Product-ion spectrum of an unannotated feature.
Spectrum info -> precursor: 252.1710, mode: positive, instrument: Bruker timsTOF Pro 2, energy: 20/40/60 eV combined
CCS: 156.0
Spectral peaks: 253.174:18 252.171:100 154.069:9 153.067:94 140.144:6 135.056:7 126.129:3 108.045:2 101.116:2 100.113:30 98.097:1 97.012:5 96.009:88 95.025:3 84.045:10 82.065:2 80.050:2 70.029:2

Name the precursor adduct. [M+H]+. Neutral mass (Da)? 251.1634. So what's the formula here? C13H21N3O2. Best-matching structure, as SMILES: CC1CCN(C(C)CNC(=O)c2ccon2)CC1.
